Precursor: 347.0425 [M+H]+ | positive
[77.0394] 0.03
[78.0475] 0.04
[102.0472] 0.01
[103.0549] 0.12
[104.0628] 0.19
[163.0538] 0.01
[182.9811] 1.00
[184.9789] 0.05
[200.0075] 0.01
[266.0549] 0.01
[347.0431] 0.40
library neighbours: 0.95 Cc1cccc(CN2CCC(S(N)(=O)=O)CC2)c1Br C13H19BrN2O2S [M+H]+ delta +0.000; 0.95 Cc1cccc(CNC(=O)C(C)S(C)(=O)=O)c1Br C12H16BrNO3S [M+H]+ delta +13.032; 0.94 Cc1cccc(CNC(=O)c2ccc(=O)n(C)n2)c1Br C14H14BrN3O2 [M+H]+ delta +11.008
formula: C13H19BrN2O2S
fragments: 182.9811 C8H8Br+, 104.0628 C8H8+, 103.0549 C8H7+, 78.0475 C6H6+
diagnostic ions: 77.0394 = phenyl
rdbe: 5
smiles: Cc1cccc(CN2CCCC(S(N)(=O)=O)C2)c1Br
instrument: Bruker timsTOF Pro 2
collision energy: stepped 20/40/60 eV
ccs: 167.3
